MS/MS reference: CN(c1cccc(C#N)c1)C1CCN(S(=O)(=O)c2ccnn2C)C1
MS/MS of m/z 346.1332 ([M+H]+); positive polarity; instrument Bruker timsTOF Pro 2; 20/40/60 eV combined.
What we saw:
68.050 4 C4H6N+
81.045 3 C4H5N2+
83.061 3 C4H7N2+
97.040 28
101.018 3 C3H5N2S+
118.053 11 C7H6N2+
131.062 5 C8H7N2+
133.077 18 C8H9N2+
145.007 70 C4H5N2O2S+
145.077 5 C9H9N2+
147.003 4
157.075 7
159.092 13 C10H11N2+
169.077 4 C11H9N2+
171.090 5
172.089 5
173.096 5
185.108 6 C12H13N2+
214.065 31
346.134 100 C16H20N5O2S+
CCS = 179.8
